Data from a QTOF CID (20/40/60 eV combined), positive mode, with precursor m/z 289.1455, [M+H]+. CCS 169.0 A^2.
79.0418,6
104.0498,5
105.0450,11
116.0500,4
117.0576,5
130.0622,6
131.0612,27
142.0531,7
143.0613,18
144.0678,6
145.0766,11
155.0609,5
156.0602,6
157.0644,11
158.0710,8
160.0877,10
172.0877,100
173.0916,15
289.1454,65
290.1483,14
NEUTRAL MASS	288.1375
FORMULA	C18H16N4
SMILES	C#Cc1cccc(NCc2cn(C)nc2-c2cccnc2)c1
